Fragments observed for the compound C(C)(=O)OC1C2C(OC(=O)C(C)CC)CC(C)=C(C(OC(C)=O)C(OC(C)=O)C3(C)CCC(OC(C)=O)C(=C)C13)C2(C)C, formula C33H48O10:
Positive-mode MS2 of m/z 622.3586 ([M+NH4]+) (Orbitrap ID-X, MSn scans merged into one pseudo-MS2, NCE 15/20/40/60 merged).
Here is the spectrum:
m/z: 81.0333 | RelativeIntensity: 14 | assignment: C5H5O+
m/z: 91.0542 | RelativeIntensity: 16 | assignment: C7H7+
m/z: 105.0698 | RelativeIntensity: 26 | assignment: C8H9+
m/z: 119.0855 | RelativeIntensity: 15 | assignment: C9H11+
m/z: 133.1012 | RelativeIntensity: 53 | assignment: C10H13+
m/z: 161.0963 | RelativeIntensity: 35 | assignment: C11H13O+
m/z: 263.1796 | RelativeIntensity: 100
m/z: 281.1905 | RelativeIntensity: 76
m/z: 323.2010 | RelativeIntensity: 34
m/z: 341.2116 | RelativeIntensity: 15 | assignment: C22H29O3+
m/z: 383.2226 | RelativeIntensity: 51 | assignment: C24H31O4+
m/z: 443.2434 | RelativeIntensity: 37 | assignment: C26H35O6+
